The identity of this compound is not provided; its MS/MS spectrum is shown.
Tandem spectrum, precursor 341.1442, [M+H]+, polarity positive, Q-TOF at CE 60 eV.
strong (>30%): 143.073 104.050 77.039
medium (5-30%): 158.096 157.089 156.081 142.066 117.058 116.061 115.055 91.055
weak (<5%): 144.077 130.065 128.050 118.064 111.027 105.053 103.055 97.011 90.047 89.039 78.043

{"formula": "C18H20N4OS", "smiles": "CC(C)(NC(=O)CCc1ccsc1)c1cn(-c2ccccc2)nn1"}
